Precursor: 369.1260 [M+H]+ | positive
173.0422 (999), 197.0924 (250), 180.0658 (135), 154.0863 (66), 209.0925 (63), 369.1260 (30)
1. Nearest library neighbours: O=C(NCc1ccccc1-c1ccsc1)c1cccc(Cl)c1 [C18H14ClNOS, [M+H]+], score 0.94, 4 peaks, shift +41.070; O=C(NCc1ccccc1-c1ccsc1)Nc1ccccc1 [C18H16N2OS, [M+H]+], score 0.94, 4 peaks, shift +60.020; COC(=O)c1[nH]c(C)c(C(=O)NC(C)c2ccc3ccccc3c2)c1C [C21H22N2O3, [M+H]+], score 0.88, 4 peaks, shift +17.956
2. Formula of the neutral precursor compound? C20H20N2O3S
3. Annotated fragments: 209.0925 C10H13N2O3+; 197.0924 C9H13N2O3+; 180.0658 C9H10NO3+; 173.0422 C11H9S+; 154.0863 C8H12NO2+
4. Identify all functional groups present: methoxy; urea; benzene ring; thiophene
5. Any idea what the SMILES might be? COc1cc(NC(=O)NCc2ccccc2-c2ccsc2)cc(OC)c1
6. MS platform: Orbitrap ID-X
7. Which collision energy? NCE 20%
